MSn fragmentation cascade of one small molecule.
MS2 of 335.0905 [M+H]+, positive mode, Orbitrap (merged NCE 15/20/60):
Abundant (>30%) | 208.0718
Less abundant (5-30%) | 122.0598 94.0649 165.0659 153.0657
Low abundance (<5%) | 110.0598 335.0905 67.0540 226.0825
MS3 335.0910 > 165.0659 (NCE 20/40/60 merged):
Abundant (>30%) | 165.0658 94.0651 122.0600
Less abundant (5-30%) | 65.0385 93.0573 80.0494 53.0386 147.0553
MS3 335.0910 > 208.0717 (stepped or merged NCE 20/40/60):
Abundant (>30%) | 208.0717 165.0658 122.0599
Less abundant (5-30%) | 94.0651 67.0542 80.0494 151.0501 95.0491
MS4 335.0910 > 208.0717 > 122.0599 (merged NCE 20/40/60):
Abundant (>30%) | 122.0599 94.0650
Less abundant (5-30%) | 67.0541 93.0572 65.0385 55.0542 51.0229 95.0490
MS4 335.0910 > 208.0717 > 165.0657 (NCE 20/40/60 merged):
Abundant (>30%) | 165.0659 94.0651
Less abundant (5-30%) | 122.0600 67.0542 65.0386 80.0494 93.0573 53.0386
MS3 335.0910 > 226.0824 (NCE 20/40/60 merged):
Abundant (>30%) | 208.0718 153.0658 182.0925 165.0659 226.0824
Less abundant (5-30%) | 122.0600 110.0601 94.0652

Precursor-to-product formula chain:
C15H16ClN4O3+ -(C7H7ClN2O)-> C8H9N2O2+
C15H16ClN4O3+ -(C6H6ClN)-> C9H10N3O3+ -(C2H2N2O2)-> C7H8NO+
C15H16ClN4O3+ -(C6H6ClN)-> C9H10N3O3+ -(CHNO)-> C8H9N2O2+
Which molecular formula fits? C15H15ClN4O3
Tentative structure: O=C(Nc1ccccc1Cl)N1CCC(c2cc(=O)[nH]c(=O)[nH]2)C1
Name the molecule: N-(2-chlorophenyl)-3-(2,6-dioxo-1,2,3,6-tetrahydropyrimidin-4-yl)pyrrolidine-1-carboxamide
